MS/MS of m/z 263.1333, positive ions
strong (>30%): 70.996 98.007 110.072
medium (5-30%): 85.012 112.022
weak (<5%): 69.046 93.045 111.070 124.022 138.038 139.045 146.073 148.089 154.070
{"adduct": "[M+H]+", "candidate_formulas": "C13H18N4S (+3.1 ppm), C10H16F2N4O2 (+7.2 ppm), C12H22O4S (+8.2 ppm); 14 CHNOPSFCl formulas within 10 ppm", "formula": "C13H18N4S", "smiles": "Cc1nccc(NCc2csc(C(C)(C)C)n2)n1", "instrument": "Bruker timsTOF Pro 2", "collision_energy": "60 eV", "ccs": "168.0"}
